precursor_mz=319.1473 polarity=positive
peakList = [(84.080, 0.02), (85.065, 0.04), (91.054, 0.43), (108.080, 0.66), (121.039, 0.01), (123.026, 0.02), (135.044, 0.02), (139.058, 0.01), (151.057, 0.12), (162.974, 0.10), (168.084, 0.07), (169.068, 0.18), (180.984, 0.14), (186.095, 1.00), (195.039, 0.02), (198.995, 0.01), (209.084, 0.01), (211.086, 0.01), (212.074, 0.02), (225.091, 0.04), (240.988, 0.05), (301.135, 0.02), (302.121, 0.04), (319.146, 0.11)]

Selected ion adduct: [M+H]+
What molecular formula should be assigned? C17H22N2O2S
Substructure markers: 91.054 = benzyl/tropylium
Total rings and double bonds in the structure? 8
Predicted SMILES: O=C(NCCC(CCO)c1cccs1)NCc1ccccc1
Instrument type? Orbitrap ID-X
Energy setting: NCE 20%
